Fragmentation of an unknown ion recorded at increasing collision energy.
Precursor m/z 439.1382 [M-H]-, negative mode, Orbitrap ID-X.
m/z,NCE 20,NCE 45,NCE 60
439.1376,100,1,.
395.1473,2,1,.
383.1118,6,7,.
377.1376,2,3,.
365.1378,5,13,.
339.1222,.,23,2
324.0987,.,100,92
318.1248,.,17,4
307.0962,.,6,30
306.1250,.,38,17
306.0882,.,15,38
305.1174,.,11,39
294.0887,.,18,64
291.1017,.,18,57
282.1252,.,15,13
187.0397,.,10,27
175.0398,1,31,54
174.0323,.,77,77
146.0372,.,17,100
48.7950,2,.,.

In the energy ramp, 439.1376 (C24H23O8-) starts as the base peak and 146.0372 (C9H6O2-) ends as it.
1. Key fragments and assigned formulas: 365.1378 C22H21O5-; 339.1222 C20H19O5-; 324.0987 C19H16O5-; 318.1248 C21H18O3-; 307.0962 C19H15O4-; 306.1250 C20H18O3-; 306.0882 C19H14O4-; 305.1174 C20H17O3-
2. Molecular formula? C24H24O8
3. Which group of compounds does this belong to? Phenylpropanoids and polyketides > Depsides and depsidones
4. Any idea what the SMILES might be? CC=C(C)c1cc(OC)c(C)c2c1Oc1c(CO)c(O)cc(C(C)=CC(=O)O)c1C(=O)O2
5. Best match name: Auranticin A
